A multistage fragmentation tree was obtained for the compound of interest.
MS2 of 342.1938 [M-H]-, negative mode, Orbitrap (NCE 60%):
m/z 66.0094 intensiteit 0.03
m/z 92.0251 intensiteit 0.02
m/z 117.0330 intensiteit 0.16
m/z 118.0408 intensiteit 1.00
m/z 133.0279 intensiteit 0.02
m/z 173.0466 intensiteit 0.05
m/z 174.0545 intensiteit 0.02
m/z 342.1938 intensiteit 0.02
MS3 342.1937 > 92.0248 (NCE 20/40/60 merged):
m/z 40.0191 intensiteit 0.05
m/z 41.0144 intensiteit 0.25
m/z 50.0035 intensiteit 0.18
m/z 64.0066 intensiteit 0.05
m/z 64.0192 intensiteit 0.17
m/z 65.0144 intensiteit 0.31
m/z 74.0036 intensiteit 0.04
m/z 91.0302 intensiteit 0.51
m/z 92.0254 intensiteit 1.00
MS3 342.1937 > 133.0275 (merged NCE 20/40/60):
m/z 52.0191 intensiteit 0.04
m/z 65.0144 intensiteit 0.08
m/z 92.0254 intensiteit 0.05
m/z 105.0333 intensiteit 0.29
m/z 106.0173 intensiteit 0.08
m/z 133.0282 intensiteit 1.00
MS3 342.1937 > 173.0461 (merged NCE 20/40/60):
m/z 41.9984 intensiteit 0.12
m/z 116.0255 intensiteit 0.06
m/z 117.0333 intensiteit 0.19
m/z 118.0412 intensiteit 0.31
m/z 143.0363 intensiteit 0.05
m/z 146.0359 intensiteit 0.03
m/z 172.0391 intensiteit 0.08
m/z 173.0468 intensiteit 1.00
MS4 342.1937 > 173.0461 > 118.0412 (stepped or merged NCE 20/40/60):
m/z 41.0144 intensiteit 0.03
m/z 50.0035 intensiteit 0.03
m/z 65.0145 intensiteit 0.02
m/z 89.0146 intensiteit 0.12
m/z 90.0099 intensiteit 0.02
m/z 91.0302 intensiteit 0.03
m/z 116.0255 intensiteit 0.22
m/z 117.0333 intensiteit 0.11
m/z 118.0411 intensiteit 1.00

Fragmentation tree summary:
C18H24N5O2- -(C10H19NO)-> C8H5N4O- -(C2HNO)-> C6H4N3-
- So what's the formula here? C18H25N5O2
- Output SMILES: N1(C2(CNC(=O)c3ccc4[nH]cnc4n3)CCOCC2)CCCCC1
